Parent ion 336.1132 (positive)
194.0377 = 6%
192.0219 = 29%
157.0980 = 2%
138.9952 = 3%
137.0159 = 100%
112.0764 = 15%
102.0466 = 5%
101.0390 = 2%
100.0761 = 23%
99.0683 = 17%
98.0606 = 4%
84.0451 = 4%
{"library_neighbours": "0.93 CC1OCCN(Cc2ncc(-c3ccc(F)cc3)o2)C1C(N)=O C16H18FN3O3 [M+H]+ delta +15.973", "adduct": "[M+H]+", "formula": "C16H18ClN3O3", "diagnostic_ions": "100.0761 = methylene-morpholinium", "rdbe": "9", "smiles": "N1(Cc2ncc(-c3cccc(Cl)c3)o2)CCOC(C)C1C(N)=O", "instrument": "Bruker timsTOF Pro 2", "collision_energy": "40 eV", "ccs": "180.7"}
